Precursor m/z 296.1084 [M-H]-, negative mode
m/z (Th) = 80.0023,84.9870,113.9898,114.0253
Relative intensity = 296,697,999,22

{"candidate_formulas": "C11H13F2N7O (+2.4 ppm), C13H19N3O3S (+3.2 ppm), C14H12FN7 (+6.2 ppm); 31 CHNOPSFCl formulas within 10 ppm", "formula": "C13H19N3O3S", "smiles": "COc1cnc(NC(=O)NC2(C3CCCCO3)CC2)s1", "instrument": "Bruker timsTOF Pro 2", "collision_energy": "60 eV", "ccs": "176.2"}
